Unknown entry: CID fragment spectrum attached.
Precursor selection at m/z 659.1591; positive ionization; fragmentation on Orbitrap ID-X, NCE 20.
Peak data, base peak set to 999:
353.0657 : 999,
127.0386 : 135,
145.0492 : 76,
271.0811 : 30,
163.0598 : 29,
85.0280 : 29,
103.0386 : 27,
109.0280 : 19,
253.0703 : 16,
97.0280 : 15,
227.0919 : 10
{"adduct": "[M+H]+", "neutral_mass": "658.1534", "precursor_ion": "C31H31O16+", "fragments": "353.0657 C19H13O7+, 271.0811 C12H15O7+, 145.0492 C6H9O4+, 127.0386 C6H7O3+", "formula": "C31H30O16", "rdbe": "17", "groups": "carboxylic acid; ester; alcohol; methoxy; glycoside; benzene ring", "smiles": "COc1cc2cc(Oc3ccc4ccc(=O)oc4c3)c(=O)oc2cc1OC1OC(COC(=O)CC(C)(O)CC(=O)O)C(O)C(O)C1O", "name": "HY-N8128", "main_family": "Thymelaeaceae"}
